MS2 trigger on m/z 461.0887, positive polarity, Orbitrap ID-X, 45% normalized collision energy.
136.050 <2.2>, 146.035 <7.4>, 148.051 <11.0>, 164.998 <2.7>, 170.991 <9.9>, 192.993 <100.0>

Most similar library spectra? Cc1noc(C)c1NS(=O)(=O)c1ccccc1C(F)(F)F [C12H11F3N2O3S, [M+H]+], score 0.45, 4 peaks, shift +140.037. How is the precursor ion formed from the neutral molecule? [M+H]+. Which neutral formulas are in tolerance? C13H25ClF3N2O6PS (+0.6 ppm), C21H15F3N4O3S (-0.6 ppm), C26H12N4O5 (+1.4 ppm), C19H22Cl2N2O7 (+2.2 ppm), C15H26Cl2F4N2OS2 (+3.2 ppm); 209 CHNOPSFCl formulas within 5 ppm. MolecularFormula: C21H15F3N4O3S. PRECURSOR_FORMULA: C21H16F3N4O3S+. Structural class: Trifluoromethylbenzenes. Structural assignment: O=C(NCc1ccc(S(=O)(=O)c2cccc(C(F)(F)F)c2)cc1)c1cnc2[nH]ncc2c1.
